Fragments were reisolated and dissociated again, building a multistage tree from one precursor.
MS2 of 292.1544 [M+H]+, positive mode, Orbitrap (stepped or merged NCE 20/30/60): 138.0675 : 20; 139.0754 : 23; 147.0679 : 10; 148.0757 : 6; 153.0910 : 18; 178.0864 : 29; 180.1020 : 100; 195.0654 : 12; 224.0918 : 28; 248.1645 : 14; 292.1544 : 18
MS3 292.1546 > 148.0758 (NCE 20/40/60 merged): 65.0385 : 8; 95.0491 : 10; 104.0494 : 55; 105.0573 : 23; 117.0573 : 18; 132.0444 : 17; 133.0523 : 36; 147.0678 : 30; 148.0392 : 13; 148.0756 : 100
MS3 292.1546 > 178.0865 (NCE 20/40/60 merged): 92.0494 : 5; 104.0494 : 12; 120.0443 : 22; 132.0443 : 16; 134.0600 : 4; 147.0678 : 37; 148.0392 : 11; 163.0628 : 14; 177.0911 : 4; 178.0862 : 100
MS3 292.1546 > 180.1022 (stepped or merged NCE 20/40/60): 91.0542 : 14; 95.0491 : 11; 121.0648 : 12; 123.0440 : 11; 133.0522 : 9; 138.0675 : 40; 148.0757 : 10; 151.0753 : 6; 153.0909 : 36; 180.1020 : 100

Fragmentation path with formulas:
C16H22NO4+ -(C7H12O3)-> C9H10NO+
C16H22NO4+ -(C6H10O2)-> C10H12NO2+
C16H22NO4+ -(C6H8O2)-> C10H14NO2+
Q: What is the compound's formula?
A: C16H21NO4
Q: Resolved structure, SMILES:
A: COc1cc(OC)cc(C(C(=O)O)N2CC=C(C)CC2)c1
